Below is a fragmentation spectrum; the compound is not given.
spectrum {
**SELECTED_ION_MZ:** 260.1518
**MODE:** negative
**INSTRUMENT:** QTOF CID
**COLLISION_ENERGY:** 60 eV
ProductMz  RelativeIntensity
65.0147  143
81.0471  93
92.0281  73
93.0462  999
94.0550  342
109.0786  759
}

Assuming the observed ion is [M-H]-, M is 260.1518 + 1.0073 = 261.1591 Da.
Considering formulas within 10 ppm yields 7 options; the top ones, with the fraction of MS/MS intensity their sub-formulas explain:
C13H19N5O +0.4 ppm, 100%
C10H20FN5O2 -3.9 ppm, 100%
C11H24N3O2P -5.9 ppm, 100%
Result: C13H19N5O (+0.4 ppm, RDBE 7). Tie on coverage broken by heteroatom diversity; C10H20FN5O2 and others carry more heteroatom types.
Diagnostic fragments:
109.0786 C6H9N2-, loss of C7H9N3O
94.0550 C5H6N2-, loss of C8H12N3O
93.0462 C5H5N2-, loss of C8H13N3O
65.0147 C3HN2-, loss of C10H17N3O
Interpreted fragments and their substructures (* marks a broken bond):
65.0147 *c1cc(*)[nH]n1
Pretty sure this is Cc1nn(C)c(NC(=O)c2cc(C(C)C)[nH]n2)c1C - formula checks out as C13H19N5O.
